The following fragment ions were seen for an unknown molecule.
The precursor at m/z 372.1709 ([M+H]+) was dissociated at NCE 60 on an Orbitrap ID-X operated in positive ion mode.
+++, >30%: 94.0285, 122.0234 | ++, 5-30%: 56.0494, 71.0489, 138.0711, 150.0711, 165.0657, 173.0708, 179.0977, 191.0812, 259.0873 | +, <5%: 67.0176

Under [M+H]+, neutral M equals 372.1709 - 1.0073 = 371.1636 Da.
Entry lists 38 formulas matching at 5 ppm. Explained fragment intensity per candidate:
C14H23FN7O2P +0.4 ppm, 94%
C13H19F2N9O2 +1.7 ppm, 100%
C20H22FN3O3 -2.4 ppm, 100%
C15H25N5O4S +2.4 ppm, 89%
Both C20H22FN3O3 and C13H19F2N9O2 account for the product ions equally. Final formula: C20H22FN3O3 (-2.4 ppm, RDBE 11).
The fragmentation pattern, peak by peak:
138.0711 C8H9FN+, loss of C12H14N2O3
122.0234 C6H4NO2+, loss of C14H19FN2O
94.0285 C5H4NO+, loss of C15H19FN2O2
71.0489 C4H7O+, loss of C16H16FN3O2
56.0494 C3H6N+, loss of C17H17FN2O3
Best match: O=C(c1ccnc(OC2CCOC2)c1)N1CCN(c2ccc(F)cc2)CC1 [C20H22FN3O3]
